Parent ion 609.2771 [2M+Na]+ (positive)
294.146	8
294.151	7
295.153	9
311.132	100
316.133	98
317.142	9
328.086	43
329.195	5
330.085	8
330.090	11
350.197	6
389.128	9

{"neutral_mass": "293.1427", "formula": "C16H20FNO3", "smiles": "CCc1ccc(F)cc1C(=O)N1CCCCC1CC(=O)O", "name": "2-[1-(2-ethyl-5-fluorobenzoyl)piperidin-2-yl]acetic acid", "instrument": "Bruker timsTOF Pro 2", "collision_energy": "20 eV", "ccs": "284.5"}
